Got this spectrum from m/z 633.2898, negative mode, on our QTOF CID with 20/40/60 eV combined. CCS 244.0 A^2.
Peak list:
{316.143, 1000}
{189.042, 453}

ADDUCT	[2M-H]-
FORMULA	C15H19N5O3
GROUPS	alcohol, urea, piperidine, pyrrolidine, furan
SMILES	c1(CNC(=O)N2C3CCC2CC(O)C3)nc(-c2ccco2)n[nH]1
